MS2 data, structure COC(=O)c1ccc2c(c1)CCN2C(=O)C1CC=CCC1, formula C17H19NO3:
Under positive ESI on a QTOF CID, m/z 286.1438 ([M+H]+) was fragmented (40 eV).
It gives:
81.0706 100
119.0732 46
128.0499 55
142.0656 57
145.0525 40
146.0605 83
160.0763 37
186.0559 55
CCS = 169.5
